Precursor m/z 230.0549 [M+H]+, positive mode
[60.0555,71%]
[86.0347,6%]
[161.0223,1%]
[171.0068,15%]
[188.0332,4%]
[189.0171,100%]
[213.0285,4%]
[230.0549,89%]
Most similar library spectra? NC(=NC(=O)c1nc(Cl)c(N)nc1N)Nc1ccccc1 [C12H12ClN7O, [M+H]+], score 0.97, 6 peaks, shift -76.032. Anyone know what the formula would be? C6H8ClN7O. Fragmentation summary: 171.0068 C5H4ClN4O+; 86.0347 C2H4N3O+; 60.0555 CH6N3+. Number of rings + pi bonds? 6. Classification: Organoheterocyclic compounds > Diazines > Pyrazines. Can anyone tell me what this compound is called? Amiloride. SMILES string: NC(N)=NC(=O)c1nc(Cl)c(N)nc1N. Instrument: Orbitrap ID-X. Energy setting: 20% (normalized).
